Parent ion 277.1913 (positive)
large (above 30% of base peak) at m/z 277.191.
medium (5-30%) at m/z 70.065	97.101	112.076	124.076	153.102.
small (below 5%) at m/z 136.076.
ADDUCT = [M+H]+
NEUTRAL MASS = 276.1838
FORMULA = C16H24N2O2
FRAGMENTS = 153.102 C8H13N2O+; 124.076 C7H10NO+; 112.076 C6H10NO+; 97.101 C7H13+; 70.065 C4H8N+
GROUPS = amide, pyrrolidine
SMILES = Cc1cc(C2CCCN2C(=O)C2CCCCCC2)on1
INSTRUMENT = Orbitrap ID-X
COLLISION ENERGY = 20% (normalized)
